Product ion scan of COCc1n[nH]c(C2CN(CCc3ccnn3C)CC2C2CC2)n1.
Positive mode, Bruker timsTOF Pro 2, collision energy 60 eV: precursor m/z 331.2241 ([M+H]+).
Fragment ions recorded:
[77.038, 0.25] C6H5+;[79.055, 0.31] C6H7+;[80.050, 0.28] C5H6N+;[81.058, 0.21] C5H7N+;[82.040, 0.16] C3H4N3+;[91.055, 0.30] C7H7+;[93.057, 0.16] C6H7N+;[94.066, 0.66] C6H8N+;[106.065, 0.62] C7H8N+;[107.060, 0.16] C6H7N2+;[107.074, 0.44] C7H9N+;[117.058, 0.14];[118.065, 0.22];[120.081, 0.44] C8H10N+;[122.097, 1.00] C8H12N+;[132.081, 0.18];[134.097, 0.65] C9H12N+;[149.109, 0.27] C9H13N2+;[160.089, 0.16] C9H10N3+
CCS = 177.8
